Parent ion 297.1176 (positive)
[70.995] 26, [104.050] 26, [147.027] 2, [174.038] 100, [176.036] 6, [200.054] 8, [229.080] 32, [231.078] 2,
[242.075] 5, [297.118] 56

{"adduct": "[M+H]+", "candidate_formulas": "C13H23ClFO2P (-1.7 ppm), C16H16N4S (+2.6 ppm), C13H14F2N4O2 (+6.2 ppm); 33 CHNOPSFCl formulas within 10 ppm", "formula": "C16H16N4S", "fragments": "229.080 C13H13N2S+; 200.054 C12H10NS+; 174.038 C10H8NS+", "smiles": "c1ccc(-c2nc(CN3CC(n4cccn4)C3)cs2)cc1", "instrument": "Bruker timsTOF Pro 2", "collision_energy": "20/40/60 eV combined", "ccs": "169.9"}
